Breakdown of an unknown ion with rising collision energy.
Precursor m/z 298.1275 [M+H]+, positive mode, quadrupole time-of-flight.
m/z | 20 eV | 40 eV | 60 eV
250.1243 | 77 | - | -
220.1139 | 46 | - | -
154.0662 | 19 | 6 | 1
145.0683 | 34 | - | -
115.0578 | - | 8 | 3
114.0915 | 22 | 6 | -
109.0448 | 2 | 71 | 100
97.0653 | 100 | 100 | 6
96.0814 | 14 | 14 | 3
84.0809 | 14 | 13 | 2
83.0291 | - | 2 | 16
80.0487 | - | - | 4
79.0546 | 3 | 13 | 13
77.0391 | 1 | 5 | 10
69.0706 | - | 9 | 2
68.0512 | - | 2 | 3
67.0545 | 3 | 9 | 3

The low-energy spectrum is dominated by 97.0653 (C6H9O+), the high-energy spectrum by 109.0448 (C7H6F+).
1. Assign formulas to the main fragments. 250.1243 C14H17FNO2+; 220.1139 C13H15FNO+; 154.0662 C8H9FNO+; 145.0683 C7H13OS+; 114.0915 C6H12NO+; 109.0448 C7H6F+; 97.0653 C6H9O+; 96.0814 C6H10N+
2. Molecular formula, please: C15H20FNO2S
3. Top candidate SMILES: CSC1(CNC(=O)Cc2ccccc2F)CCOCC1
